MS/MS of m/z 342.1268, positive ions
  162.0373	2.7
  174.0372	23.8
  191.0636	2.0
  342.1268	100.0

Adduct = [M+H]+
Formula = C18H19N3O2S
Fragments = 174.0372 C10H8NS+
Groups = amide; pyridine; thiophene
Smiles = Cc1noc(C)c1CCC(=O)NCc1cccnc1-c1cccs1
Instrument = Orbitrap ID-X
Collision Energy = NCE 20%
